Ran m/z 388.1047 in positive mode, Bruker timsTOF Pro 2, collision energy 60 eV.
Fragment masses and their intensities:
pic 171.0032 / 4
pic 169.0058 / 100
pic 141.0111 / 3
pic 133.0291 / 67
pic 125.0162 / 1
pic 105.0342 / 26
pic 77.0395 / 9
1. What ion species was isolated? [M+H]+
2. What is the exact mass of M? 387.0961
3. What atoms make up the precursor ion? C17H18ClF3N3O2+
4. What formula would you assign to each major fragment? 169.0058 C8H6ClO2+, 133.0291 C8H5O2+
5. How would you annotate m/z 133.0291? C8H5O2+
6. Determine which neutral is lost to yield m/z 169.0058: C9H12F3N3
7. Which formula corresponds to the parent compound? C17H17ClF3N3O2
8. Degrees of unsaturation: 9
9. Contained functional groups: carboxylic acid; tertiary amine; benzene ring; piperidine; pyrazole; trifluoromethyl; aryl chloride
10. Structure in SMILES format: O=C(O)c1cccc(CN2CCC(n3ccc(C(F)(F)F)n3)CC2)c1Cl
11. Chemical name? 2-chloro-3-({4-[3-(trifluoromethyl)-1H-pyrazol-1-yl]piperidin-1-yl}methyl)benzoic acid
